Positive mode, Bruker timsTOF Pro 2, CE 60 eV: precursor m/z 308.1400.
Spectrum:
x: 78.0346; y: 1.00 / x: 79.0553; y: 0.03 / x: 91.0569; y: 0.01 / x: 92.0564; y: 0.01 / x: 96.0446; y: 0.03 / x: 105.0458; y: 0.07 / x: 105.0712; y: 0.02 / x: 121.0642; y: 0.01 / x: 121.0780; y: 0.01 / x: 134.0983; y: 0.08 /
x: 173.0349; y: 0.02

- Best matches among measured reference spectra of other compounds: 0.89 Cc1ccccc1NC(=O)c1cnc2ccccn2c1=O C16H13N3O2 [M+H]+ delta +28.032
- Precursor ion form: [M+H]+
- Formula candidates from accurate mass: C18H17N3O2 (+2.1 ppm), C16H22NO3P (-3.3 ppm), C8H15F2N9O2 (+3.4 ppm), C12H22ClN3O4 (+9.2 ppm); 31 CHNOPSFCl formulas within 10 ppm
- Formula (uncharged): C18H17N3O2
- MS2 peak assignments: 134.0983 C9H12N+
- Propose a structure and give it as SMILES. Cc1cc(C)cc(N(C)C(=O)c2cnc3ccccn3c2=O)c1
- Compound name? N-(3,5-dimethylphenyl)-N-methyl-4-oxo-4H-pyrido[1,2-a]pyrimidine-3-carboxamide
